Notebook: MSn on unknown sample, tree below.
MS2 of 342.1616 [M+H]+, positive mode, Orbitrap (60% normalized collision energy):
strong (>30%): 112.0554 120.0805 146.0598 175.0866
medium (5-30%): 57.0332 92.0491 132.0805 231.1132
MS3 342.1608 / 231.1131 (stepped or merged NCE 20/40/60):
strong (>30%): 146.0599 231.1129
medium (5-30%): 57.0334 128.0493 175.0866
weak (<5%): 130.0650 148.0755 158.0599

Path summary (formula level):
C19H21FN3O2+, minus C6H6FN gives C13H15N2O2+
{"formula": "C19H20FN3O2", "smiles": "CCC(=O)N1CCc2ccc(NC(=O)Nc3ccccc3F)cc2C1"}
